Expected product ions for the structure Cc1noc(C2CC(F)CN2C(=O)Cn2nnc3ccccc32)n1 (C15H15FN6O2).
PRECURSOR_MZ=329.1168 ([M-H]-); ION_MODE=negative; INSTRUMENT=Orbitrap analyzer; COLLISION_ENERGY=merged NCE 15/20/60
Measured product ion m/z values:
41.9979;1.000
66.0341;0.243
91.0292;0.067
92.0496;0.066
102.0339;0.110
109.0397;0.058
118.0401;0.286
119.0605;0.065
148.0503;0.036
150.0660;0.101
158.0346;0.581
169.0760;0.062
197.0703;0.100
225.0764;0.326
245.0821;0.100
272.0934;0.077
273.0776;0.071
288.0876;0.062
329.1141;0.406
